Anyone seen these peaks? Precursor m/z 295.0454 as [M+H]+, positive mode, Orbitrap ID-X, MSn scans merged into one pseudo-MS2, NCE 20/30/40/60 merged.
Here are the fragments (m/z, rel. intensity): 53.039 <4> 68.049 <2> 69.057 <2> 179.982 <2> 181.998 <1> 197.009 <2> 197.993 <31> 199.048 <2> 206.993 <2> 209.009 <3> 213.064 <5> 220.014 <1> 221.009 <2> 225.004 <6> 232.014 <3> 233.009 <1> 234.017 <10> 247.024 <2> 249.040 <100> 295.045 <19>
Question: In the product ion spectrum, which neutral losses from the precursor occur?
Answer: CH2O2 (formic acid (or H2O + CO)) to 249.040
Question: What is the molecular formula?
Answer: C11H10ClF3N2O2
Question: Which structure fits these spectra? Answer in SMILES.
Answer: O=C(O)C1CCCN1c1ncc(C(F)(F)F)cc1Cl
